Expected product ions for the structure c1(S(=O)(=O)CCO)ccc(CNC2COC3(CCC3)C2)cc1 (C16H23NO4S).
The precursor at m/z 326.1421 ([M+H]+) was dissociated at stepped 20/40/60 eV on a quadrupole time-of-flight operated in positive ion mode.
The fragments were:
**MAJOR (30-100%)** 107.0496 [C7H7O+], 258.0801 [C11H16NO4S+]
**MODERATE (5-30%)** 91.0546 [C7H7+], 199.0426 [C9H11O3S+], 326.1423 [C16H24NO4S+], 77.0391 [C6H5+]
Collision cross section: 187.1
